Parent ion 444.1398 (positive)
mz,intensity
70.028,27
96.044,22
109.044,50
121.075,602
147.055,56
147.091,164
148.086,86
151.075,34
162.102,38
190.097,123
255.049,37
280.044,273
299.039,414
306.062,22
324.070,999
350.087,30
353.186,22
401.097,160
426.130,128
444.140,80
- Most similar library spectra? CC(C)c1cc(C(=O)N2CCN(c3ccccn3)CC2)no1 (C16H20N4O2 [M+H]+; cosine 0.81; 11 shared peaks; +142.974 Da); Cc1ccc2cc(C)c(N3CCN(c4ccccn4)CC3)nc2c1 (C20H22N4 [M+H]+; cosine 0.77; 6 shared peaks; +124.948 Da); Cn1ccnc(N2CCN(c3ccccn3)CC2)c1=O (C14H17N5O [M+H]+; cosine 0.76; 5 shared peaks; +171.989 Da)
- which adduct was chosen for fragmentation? [M+H]+
- exact_mass_neutral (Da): 443.1318
- Elemental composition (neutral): C20H16F3N7O2
- What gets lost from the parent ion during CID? H2O (water) to 426.130
- Connectivity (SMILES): O=C(c1nc2nc(-c3ccco3)cc(C(F)(F)F)n2n1)N1CCN(c2ccccn2)CC1
- What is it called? 1-[5-(FURAN-2-YL)-7-(TRIFLUOROMETHYL)-[1,2,4]TRIAZOLO[1,5-A]PYRIMIDINE-2-CARBONYL]-4-(PYRIDIN-2-YL)PIPERAZINE
- MS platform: Orbitrap ID-X
- Collision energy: 45% (normalized)
